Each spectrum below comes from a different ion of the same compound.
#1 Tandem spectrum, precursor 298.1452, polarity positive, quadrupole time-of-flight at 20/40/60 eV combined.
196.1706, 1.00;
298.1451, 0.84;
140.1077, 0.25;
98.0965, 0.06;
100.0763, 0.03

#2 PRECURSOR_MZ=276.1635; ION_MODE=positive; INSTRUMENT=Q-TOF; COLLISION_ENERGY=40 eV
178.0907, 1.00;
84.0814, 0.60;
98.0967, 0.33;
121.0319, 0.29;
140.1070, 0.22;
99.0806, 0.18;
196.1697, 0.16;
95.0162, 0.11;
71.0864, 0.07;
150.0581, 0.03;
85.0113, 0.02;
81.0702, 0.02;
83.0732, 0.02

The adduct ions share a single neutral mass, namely 275.1560 from 298.1452 as [M+Na]+; 275.1562 from 276.1635 as [M+H]+.
1. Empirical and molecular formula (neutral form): C13H25NO3S
2. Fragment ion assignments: from the [M+Na]+ precursor, 196.1706 C12H22NO+; 140.1077 C8H14NO+; 100.0763 C5H10NO+; 98.0965 C6H12N+
3. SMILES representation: CC(CS(C)(=O)=O)N(C(=O)CC(C)(C)C)C1CC1
